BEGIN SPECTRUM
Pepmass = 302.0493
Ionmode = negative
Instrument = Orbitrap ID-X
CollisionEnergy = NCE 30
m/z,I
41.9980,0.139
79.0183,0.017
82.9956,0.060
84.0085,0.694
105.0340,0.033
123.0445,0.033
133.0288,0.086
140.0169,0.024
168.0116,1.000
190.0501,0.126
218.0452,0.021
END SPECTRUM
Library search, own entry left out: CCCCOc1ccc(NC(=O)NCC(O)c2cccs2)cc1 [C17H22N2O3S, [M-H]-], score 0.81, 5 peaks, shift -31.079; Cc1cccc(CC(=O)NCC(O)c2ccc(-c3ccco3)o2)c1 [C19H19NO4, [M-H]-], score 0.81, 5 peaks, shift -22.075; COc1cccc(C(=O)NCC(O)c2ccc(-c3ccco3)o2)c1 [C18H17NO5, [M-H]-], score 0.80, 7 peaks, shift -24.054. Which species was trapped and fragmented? [M-H]-. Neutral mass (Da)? 303.0565. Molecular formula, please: C15H13NO4S. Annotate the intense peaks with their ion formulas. 190.0501 C10H8NO3-, 168.0116 C7H6NO2S-, 133.0288 C8H5O2-, 84.0085 C3H2NO2-, 41.9980 CNO-. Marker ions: 41.9980 = cyanate. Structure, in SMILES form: O=C(NCC(O)c1ccc(-c2ccco2)o1)c1cccs1.
